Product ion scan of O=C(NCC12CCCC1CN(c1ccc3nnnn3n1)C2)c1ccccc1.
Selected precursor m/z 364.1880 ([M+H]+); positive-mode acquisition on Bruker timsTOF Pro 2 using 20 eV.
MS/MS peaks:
M/Z	Rel. Int.	label
308.177	100
364.189	100	C19H22N7O+
187.124	15	C12H15N2+
105.034	15	C7H5O+
281.166	9
243.150	9	C15H19N2O+
175.123	8	C11H15N2+
214.123	7	C14H16NO+
160.113	5	C11H14N+
174.116	5	C11H14N2+
146.085	2	C9H10N2+
CCS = 183.4
